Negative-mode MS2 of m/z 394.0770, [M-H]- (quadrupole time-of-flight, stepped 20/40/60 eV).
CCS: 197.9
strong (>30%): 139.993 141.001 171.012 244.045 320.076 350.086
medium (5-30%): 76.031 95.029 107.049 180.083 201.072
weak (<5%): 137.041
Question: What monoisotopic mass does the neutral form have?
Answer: 395.0839
Question: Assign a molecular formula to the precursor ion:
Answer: C18H17FNO6S-
Question: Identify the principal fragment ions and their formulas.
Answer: 320.076 C16H15FNO3S-; 244.045 C10H11FNO3S-; 171.012 C7H7O3S-; 141.001 C6H5O2S-; 139.993 C6H4O2S-
Question: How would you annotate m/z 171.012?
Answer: C7H7O3S-
Question: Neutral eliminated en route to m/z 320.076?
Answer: C2H2O3
Question: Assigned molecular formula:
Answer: C18H18FNO6S
Question: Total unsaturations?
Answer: 10
Question: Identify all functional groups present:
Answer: carboxylic acid, methoxy, sulfonamide, benzene ring, morpholine, aryl fluoride
Question: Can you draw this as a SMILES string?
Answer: COc1ccc(S(=O)(=O)N2CCOCC2c2cccc(F)c2)cc1C(=O)O
